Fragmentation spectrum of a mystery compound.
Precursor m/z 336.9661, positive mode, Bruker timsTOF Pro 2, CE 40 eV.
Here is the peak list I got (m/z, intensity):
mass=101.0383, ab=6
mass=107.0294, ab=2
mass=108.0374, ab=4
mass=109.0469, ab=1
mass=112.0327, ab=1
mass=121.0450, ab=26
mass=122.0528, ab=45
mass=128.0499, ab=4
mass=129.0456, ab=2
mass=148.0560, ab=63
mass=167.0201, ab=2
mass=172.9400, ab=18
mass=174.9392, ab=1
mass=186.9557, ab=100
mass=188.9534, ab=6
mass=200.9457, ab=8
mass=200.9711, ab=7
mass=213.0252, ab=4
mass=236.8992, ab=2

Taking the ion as [M+H]+, the neutral mass is 336.9661 - 1.0073 = 335.9588 Da.
Elemental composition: C10H10BrFN2O3S, +2.6 ppm, RDBE 6.
Annotated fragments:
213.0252 C9H8FNO2S+, loss of CH3BrNO
172.9400 C6H3BrF+, loss of C4H8N2O3S
Confirmed: NC(=O)C1(NS(=O)(=O)c2cc(F)ccc2Br)CC1 (C10H10BrFN2O3S).
